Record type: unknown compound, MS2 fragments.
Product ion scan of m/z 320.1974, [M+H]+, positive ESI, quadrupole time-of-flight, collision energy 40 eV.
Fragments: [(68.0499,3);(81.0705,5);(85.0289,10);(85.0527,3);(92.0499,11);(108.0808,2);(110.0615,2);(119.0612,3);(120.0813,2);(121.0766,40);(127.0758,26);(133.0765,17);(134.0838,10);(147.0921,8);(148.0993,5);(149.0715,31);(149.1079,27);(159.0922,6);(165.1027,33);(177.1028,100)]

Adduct [M+H]+ -> M = 320.1974 - 1.0073 = 319.1901 Da
Accurate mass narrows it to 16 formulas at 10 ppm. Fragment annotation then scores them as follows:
C17H25N3O3 +1.7 ppm, 94%
C11H26N7O2P +4.9 ppm, 47%
C10H22FN9O2 +6.5 ppm, 51%
C12H23F2N7O -9.7 ppm, 40%
The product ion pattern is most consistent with C17H25N3O3 (mass error +1.7 ppm, RDBE 7).
Formulas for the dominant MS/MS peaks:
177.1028 C10H13N2O+, loss of C7H13NO2
165.1027 C9H13N2O+, loss of C8H13NO2
149.1079 C9H13N2+, loss of C8H13NO3
149.0715 C8H9N2O+, loss of C9H17NO2
133.0765 C8H9N2+, loss of C9H17NO3
127.0758 C7H11O2+, loss of C10H15N3O
121.0766 C7H9N2+, loss of C10H17NO3
All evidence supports C17H25N3O3 with the connectivity O=C(CCC1CCCO1)NCc1cccnc1N1CCOCC1.
